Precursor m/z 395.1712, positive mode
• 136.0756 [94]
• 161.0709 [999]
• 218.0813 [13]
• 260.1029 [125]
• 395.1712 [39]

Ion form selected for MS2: [M+H]+. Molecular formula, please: C21H22N4O4. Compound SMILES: COc1cccc(N2CC(C(=O)NCc3cc(-c4ccco4)n(C)n3)CC2=O)c1. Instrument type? Orbitrap ID-X. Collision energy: NCE 30.
